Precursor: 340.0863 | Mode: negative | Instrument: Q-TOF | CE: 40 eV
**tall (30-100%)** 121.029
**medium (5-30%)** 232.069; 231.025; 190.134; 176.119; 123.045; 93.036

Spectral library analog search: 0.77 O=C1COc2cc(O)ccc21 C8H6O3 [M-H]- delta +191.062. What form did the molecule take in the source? [M-H]-. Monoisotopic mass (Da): 341.0933. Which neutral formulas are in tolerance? C11H15F4N5OS (+0.7 ppm), C15H19NO6S (+0.8 ppm), C10H17ClF5N3O2 (+1.8 ppm), C13H14ClF2N7 (-9.2 ppm), C10H17ClFN5O5 (+9.8 ppm); 78 CHNOPSFCl formulas within 10 ppm. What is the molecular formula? C15H19NO6S. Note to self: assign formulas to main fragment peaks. 123.045 C7H7O2-, 121.029 C7H5O2-, 93.036 C6H5O-. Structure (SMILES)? c1cc(OC)c(S(=O)(=O)N2C3CCC2C(C(=O)O)C3)c(OC)c1. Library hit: 7-(2,6-dimethoxybenzenesulfonyl)-7-azabicyclo[2.2.1]heptane-2-carboxylic acid.
